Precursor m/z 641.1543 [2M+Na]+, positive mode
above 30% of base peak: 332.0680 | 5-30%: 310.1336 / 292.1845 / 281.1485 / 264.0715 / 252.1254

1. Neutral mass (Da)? 309.0813
2. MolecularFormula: C15H13F2NO4
3. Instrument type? Bruker timsTOF Pro 2
4. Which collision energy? 20 eV
5. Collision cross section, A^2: 249.2
